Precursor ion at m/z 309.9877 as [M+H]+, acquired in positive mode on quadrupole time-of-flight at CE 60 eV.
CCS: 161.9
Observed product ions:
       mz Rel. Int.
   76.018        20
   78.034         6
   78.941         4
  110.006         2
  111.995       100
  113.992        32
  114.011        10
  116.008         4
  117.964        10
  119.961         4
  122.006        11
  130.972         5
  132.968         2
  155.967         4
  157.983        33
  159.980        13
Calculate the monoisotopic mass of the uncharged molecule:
308.9797
Deduce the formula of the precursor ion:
C12H9ClN3OS2+
Identify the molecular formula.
C12H8ClN3OS2
DBE:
10
Proposed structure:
c1(-c2cccs2)noc(CSc2ncccc2Cl)n1
